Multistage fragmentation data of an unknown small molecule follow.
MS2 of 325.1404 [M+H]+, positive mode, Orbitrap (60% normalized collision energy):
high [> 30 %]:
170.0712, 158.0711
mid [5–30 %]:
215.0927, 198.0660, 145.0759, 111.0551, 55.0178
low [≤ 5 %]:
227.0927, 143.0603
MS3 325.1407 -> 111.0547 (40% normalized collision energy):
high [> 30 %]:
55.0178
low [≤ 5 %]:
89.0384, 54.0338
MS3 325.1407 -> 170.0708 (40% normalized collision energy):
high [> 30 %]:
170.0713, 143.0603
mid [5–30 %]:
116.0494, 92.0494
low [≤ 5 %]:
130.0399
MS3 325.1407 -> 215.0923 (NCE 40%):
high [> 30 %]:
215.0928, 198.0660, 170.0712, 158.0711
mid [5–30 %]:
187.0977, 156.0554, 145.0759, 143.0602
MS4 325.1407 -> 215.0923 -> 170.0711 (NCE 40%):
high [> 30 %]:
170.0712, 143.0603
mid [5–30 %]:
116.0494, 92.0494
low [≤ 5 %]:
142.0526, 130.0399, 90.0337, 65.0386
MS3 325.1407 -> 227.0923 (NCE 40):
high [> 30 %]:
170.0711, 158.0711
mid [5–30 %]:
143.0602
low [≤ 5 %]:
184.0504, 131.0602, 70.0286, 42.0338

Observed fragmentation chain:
C16H17N6O2+ -(C11H10N4O)-> C5H7N2O+
C16H17N6O2+ -(C6H9N3O2)-> C10H8N3+
C16H17N6O2+ -(C5H6N2O)-> C11H11N4O+ -(CH3NO)-> C10H8N3+
C16H17N6O2+ -(C4H6N2O)-> C12H11N4O+
Formula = C16H16N6O2
Smiles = Cc1noc(CCN2CC(O)=C(c3nc4ccccc4[nH]3)C2=N)n1
